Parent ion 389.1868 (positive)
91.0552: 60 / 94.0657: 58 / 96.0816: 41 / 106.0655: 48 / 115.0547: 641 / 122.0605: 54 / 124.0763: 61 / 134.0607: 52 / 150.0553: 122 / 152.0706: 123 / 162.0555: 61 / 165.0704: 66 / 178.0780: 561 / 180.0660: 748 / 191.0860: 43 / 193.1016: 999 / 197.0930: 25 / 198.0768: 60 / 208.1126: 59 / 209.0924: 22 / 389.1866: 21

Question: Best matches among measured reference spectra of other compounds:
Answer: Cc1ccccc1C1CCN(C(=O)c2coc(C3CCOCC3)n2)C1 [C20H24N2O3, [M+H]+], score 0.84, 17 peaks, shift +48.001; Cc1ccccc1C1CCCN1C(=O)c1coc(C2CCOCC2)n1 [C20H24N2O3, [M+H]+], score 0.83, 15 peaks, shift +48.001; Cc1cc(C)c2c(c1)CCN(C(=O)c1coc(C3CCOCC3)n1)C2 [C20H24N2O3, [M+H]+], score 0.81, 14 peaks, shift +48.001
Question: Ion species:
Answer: [M+H]+
Question: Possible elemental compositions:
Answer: C18H29ClF4O2 (+0.8 ppm), C24H24N2O3 (+2.1 ppm), C13H32N4O5S2 (-4.9 ppm), C9H22F6N8O2 (+6.5 ppm), C14H28N8OS2 (-8.3 ppm); 95 CHNOPSFCl formulas within 10 ppm
Question: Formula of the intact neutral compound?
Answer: C24H24N2O3
Question: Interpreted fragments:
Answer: 193.1016 C15H13+; 180.0660 C9H10NO3+; 178.0780 C14H10+; 152.0706 C8H10NO2+; 115.0547 C9H7+
Question: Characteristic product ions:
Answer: 91.0552 = benzyl/tropylium
Question: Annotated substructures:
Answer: amide; benzene ring
Question: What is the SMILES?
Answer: O=C(c1coc(C2CCOCC2)n1)N1Cc2ccccc2C(c2ccccc2)C1
Question: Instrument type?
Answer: Bruker timsTOF Pro 2
Question: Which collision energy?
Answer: 40 eV
Question: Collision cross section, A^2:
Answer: 195.1
